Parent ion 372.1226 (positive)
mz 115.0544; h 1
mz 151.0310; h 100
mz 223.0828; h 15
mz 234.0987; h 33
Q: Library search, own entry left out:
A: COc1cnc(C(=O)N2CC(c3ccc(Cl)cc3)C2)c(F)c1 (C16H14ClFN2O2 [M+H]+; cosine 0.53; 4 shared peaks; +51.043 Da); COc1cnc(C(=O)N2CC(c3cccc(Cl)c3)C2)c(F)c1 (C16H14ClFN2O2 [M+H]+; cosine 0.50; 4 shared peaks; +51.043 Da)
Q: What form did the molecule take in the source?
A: [M+H]+
Q: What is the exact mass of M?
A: 371.1149
Q: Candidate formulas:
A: C11H17F4N7OS (+0.5 ppm), C18H18ClN5O2 (+1.1 ppm), C9H19F5N5O3P (+2.0 ppm), C16H19F6NS (+2.9 ppm), C13H19Cl2N9 (+3.4 ppm); 54 CHNOPSFCl formulas within 5 ppm
Q: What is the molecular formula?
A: C18H18ClN5O2
Q: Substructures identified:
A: amide; benzene ring; aryl chloride
Q: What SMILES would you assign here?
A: Cc1cc(Cn2nnc(C(=O)N3CCC3c3ccc(Cl)cc3)c2C)on1
Q: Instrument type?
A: Orbitrap ID-X
Q: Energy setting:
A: NCE 20
